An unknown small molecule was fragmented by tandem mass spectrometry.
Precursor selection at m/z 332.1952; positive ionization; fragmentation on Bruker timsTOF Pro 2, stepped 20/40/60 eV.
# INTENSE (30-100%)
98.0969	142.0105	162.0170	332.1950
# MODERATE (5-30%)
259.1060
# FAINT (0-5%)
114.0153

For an [M+H]+ ion, the uncharged species has mass 332.1952 - 1.0073 = 331.1879 Da.
Formula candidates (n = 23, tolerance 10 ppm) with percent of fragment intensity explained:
C11H22FN9O2 -0.4 ppm, 100%
C12H26N7O2P -1.9 ppm, 100%
C16H24F3N3O +2.3 ppm, 100%
C14H21N9O +3.1 ppm, 79%
C16H27F2N3S -4.4 ppm, 100%
Although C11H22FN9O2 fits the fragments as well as C16H24F3N3O does, the formula is C16H24F3N3O (+2.3 ppm, RDBE 5).
Peak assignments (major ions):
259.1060 C12H14F3N2O+, loss of C4H11N
162.0170 C6H3F3NO+, loss of C10H22N2
142.0105 C6H2F2NO+, loss of C10H23FN2
114.0153 C5H2F2N+, loss of C11H23FN2O
98.0969 C6H12N+, loss of C10H13F3N2O
Top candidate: methyl(propan-2-yl)({1-[5-(trifluoromethyl)-1H-pyrrole-3-carbonyl]piperidin-4-yl}methyl)amine, C16H24F3N3O, SMILES CC(C)N(C)CC1CCN(C(=O)c2c[nH]c(C(F)(F)F)c2)CC1
